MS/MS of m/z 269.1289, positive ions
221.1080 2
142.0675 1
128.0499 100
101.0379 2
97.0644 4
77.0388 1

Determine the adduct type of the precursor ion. [M+H-H2O]+. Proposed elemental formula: C16H18N2O3. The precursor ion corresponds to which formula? C16H17N2O2+. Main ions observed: 128.0499 C9H6N+; 97.0644 C6H9O+. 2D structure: O=C(NCC1(O)CCOCC1)c1nccc2ccccc12. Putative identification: N-[(4-hydroxyoxan-4-yl)methyl]isoquinoline-1-carboxamide. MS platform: Bruker timsTOF Pro 2. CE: 40 eV. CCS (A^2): 158.8.
